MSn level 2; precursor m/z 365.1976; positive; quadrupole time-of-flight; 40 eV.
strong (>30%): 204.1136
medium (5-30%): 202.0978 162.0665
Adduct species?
[M+H]+
Formulas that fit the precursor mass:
C21H24N4O2 (+1.1 ppm), C14H21FN10O (+5.3 ppm), C16H30FN2O4P (-6.6 ppm), C14H29FN6S2 (+6.6 ppm); 50 CHNOPSFCl formulas within 10 ppm
Formula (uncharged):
C21H24N4O2
Q: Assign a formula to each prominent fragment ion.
204.1136 C11H14N3O+; 202.0978 C11H12N3O+; 162.0665 C8H8N3O+
Give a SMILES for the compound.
CN(Cc1cc2ccccc2o1)C(=O)NCc1ccnc(N2CCCC2)c1
